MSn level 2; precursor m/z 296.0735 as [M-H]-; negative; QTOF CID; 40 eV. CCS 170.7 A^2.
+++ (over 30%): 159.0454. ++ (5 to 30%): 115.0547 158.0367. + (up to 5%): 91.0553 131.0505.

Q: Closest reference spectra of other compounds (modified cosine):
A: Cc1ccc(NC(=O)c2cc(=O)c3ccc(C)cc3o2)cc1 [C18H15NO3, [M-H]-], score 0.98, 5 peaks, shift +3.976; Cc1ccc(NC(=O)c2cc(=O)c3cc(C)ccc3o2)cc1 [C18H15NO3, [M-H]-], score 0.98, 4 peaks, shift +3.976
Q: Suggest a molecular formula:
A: C17H12FNO3
Q: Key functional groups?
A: amide; benzene ring; aryl fluoride
Q: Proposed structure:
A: Cc1ccc2oc(C(=O)Nc3ccc(F)cc3)cc(=O)c2c1
